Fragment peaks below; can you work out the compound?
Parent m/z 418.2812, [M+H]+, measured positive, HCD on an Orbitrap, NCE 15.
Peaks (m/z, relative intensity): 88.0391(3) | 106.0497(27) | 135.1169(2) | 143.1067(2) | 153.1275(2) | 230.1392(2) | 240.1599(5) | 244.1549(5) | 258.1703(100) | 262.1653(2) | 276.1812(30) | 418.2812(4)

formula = C21H39NO7
smiles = CC(C)CCCCC(CC(=O)NC(CO)C(=O)O)OC(=O)CC(O)CCC(C)C
